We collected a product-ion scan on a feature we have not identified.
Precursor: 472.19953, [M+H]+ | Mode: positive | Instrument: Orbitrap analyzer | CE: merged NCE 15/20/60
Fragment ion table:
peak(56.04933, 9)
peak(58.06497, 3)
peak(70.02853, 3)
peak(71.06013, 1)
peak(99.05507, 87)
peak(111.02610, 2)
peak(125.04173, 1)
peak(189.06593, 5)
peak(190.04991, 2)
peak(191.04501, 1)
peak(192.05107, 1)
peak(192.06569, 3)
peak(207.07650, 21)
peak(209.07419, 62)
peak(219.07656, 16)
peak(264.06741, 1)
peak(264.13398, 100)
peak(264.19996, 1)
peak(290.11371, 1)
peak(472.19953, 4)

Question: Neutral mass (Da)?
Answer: 471.1940
Question: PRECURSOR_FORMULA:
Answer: C23H30N5O4S+
Question: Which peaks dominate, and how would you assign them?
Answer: 264.13398 C13H18N3O3+, 209.07419 C10H13N2OS+, 99.05507 C4H7N2O+
Question: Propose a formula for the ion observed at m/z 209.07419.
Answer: C10H13N2OS+
Question: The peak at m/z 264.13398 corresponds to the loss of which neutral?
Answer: C10H12N2OS
Question: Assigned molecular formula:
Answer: C23H29N5O4S
Question: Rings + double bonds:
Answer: 12
Question: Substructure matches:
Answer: methoxy, tertiary amine, urea, benzene ring, thiophene, pyrimidine
Question: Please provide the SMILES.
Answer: CCN(Cc1nc2cc(OC)c(OC)cc2c(=O)[nH]1)C(=O)NCCN1CCc2sccc2C1
